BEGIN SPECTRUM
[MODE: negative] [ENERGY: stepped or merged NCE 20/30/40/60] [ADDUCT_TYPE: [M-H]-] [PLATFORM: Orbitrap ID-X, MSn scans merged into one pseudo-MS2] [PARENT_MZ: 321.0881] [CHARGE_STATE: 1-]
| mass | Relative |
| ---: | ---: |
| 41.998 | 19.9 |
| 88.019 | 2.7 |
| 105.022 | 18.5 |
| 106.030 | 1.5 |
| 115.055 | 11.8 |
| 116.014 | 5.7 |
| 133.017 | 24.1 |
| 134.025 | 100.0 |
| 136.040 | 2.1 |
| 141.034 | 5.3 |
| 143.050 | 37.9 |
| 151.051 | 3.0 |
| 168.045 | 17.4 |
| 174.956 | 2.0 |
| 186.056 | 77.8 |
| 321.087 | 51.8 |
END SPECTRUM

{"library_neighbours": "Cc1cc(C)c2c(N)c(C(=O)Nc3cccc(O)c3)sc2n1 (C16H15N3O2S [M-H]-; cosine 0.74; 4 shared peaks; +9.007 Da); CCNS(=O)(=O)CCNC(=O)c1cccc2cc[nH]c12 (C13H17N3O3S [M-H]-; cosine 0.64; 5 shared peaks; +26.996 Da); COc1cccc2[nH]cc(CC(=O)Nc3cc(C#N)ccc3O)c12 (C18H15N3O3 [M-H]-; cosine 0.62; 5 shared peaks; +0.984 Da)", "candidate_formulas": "C18H14N2O4 (+0.1 ppm), C16H16F2N2OS (+0.7 ppm), C11H20ClN4O3P (-2.4 ppm), C14H18F3O3P (+2.5 ppm), C11H11FN8O3 (+4.8 ppm); 35 CHNOPSFCl formulas within 5 ppm", "formula": "C18H14N2O4", "precursor_ion": "C18H13N2O4-", "fragments": "186.056 C11H8NO2-; 143.050 C10H7O-; 134.025 C7H4NO2-", "class": "Naphthalenes / Naphthalenecarboxylic acids and derivatives", "name": "Dynasore", "smiles": "c1c(C(=O)NN=Cc2ccc(O)c(O)c2)c(O)cc2ccccc12"}
